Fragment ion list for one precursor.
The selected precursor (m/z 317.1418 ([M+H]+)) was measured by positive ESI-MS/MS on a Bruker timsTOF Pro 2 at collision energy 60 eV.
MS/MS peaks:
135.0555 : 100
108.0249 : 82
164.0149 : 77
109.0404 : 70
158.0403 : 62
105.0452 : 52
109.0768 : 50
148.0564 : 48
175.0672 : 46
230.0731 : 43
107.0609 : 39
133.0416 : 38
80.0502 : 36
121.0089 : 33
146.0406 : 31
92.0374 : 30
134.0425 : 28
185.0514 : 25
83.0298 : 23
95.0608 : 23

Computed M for [M+H]+: 317.1418 - 1.0073 = 316.1345
Taking C16H17FN4O2 from the 47 candidates at 10 ppm (+3.1 ppm error, RDBE 10).
Diagnostic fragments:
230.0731 C12H9FN3O+, loss of C4H9NO
164.0149 C8H3FNO2+, loss of C8H15N3
135.0555 C7H7N2O+, loss of C9H11FN2O
121.0089 C7H2FO+, loss of C9H16N4O
108.0249 C6H3FN+, loss of C10H15N3O2
107.0609 C6H7N2+, loss of C10H11FN2O2
105.0452 C6H5N2+, loss of C10H13FN2O2
95.0608 C5H7N2+, loss of C11H11FN2O2
92.0374 C5H4N2+, loss of C11H14FN2O2
Candidate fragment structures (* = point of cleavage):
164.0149 *C(=O)Nc1ccc(F)c(C(*)=O)c1
135.0555 *Nc1ccc(*)c(C(N)=O)c1
121.0089 *C(=O)c1cc(*)ccc1F
108.0249 *Nc1ccc(F)c(*)c1
Candidate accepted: Cn1ncc(C2CCC2)c1C(=O)Nc1ccc(F)c(C(N)=O)c1, C16H17FN4O2.
